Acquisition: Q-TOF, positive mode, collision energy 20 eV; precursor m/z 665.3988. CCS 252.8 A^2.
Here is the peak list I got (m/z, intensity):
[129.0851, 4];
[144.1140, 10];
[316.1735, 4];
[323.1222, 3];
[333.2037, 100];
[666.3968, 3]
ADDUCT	[2M+H]+
FORMULA	C16H24N6O2
FRAGMENTS	333.2037 C16H25N6O2+, 144.1140 C6H14N3O+
NAME	4-{[(1-tert-butyl-4-cyano-1H-pyrrol-2-yl)carbamoyl]amino}piperidine-1-carboxamide
SMILES	CC(C)(C)n1cc(C#N)cc1NC(=O)NC1CCN(C(N)=O)CC1
